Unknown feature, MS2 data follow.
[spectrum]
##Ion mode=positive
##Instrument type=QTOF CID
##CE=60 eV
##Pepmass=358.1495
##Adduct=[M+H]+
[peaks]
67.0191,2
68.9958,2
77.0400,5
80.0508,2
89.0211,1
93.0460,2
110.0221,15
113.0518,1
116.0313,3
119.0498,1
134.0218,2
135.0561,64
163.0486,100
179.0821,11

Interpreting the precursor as [M+H]+ gives M = 358.1495 - 1.0073, i.e. 357.1422 Da.
Accurate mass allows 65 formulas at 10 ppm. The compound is C15H18F3N5O2 (+2.7 ppm, 8 rings plus double bonds).
Fragments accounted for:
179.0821 C9H11N2O2+, loss of C6H8F3N3
163.0486 C6H6F3N2+, loss of C9H13N3O2
Fragment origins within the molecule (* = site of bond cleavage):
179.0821 *C(=O)c1n[nH]c2c1CC(C)OC2C
163.0486 *Cc1cc(C(F)(F)F)n(C)n1
Correct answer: CC1Cc2c(C(=O)NCc3cc(C(F)(F)F)n(C)n3)n[nH]c2C(C)O1 with formula C15H18F3N5O2
